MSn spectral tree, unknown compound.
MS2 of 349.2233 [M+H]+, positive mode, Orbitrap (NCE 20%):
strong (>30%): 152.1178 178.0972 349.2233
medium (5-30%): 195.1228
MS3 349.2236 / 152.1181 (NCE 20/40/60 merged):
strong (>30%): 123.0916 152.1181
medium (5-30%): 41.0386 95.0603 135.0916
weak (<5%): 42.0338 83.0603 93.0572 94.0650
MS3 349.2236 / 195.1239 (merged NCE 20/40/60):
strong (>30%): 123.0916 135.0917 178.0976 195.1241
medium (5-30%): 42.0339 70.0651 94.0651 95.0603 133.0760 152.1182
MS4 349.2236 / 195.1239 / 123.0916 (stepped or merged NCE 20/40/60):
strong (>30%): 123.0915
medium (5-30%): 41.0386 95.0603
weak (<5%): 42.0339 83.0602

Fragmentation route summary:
C18H29N4O3+, minus C10H15NO3 gives C8H14N3+
C18H29N4O3+, minus C9H14O2 gives C9H15N4O+, minus C2H4N2O gives C7H11N2+
Formula: C18H28N4O3
Smiles: C(=O)(OCC)C1CCC(NC(=O)N2CCC(c3cnn(C)c3)C2)CC1
